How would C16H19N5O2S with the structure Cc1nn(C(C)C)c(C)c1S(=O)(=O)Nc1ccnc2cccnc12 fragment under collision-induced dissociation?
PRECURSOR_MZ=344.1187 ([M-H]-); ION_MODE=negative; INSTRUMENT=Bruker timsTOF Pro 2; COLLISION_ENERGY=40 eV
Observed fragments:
m/z 77.9654(9) = NO2S-; 94.0545(9) = C5H6N2-; 95.0619(15) = C5H7N2-; 121.0757(3) = C7H9N2-; 136.0984(3); 137.1087(3) = C8H13N2-; 142.0379(4); 142.0408(6) = C8H4N3-; 143.0482(20); 144.0568(100) = C8H6N3-; 158.0154(29); 206.0026(7) = C8H4N3O2S-; 206.0064(3); 221.0822(8); 223.0983(5); 265.1477(3); 300.0553(5) = C13H10N5O2S-; 301.0626(18) = C13H11N5O2S-; 302.0711(40) = C13H12N5O2S-; 344.1177(29) = C16H18N5O2S-.
